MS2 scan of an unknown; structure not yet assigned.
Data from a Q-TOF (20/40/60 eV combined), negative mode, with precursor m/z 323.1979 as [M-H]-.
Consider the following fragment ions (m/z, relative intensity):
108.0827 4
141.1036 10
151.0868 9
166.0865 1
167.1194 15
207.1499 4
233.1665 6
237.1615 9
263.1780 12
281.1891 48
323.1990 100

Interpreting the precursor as [M-H]- gives M = 323.1979 + 1.0073, i.e. 324.2052 Da.
Tolerance 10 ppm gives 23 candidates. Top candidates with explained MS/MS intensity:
C17H28N2O4 +0.8 ppm, 99%
C10H28N8O2S -1.3 ppm, 83%
C11H29N6O3P +4.0 ppm, 100%
C10H25FN8O3 +5.6 ppm, 100%
C15H25FN6O -6.8 ppm, 100%
Fragment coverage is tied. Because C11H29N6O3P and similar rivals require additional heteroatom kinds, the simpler C17H28N2O4 is chosen (+0.8 ppm; RDBE 5).
Given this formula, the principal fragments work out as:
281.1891 C15H25N2O3-, loss of ketene (C2H2O)
263.1780 C15H23N2O2-, loss of C2H4O2
237.1615 C13H21N2O2-, loss of C4H6O2
167.1194 C9H15N2O-, loss of C8H12O3
141.1036 C7H13N2O-, loss of C10H14O3
Rough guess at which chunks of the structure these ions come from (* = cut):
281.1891 *NC1(C(=O)NC2CC(O)C23CCOCC3)CCCCC1
263.1780 *NC1(C(=O)NC2CC(*)C23CCOCC3)CCCCC1
141.1036 *NC(=O)C1(N*)CCCCC1
These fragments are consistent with 1-acetamido-N-[(1R,3R)-3-hydroxy-7-oxaspiro[3.5]nonan-1-yl]cyclohexane-1-carboxamide, C17H28N2O4 (N(C(=O)C1(NC(C)=O)CCCCC1)C1CC(O)C12CCOCC2).
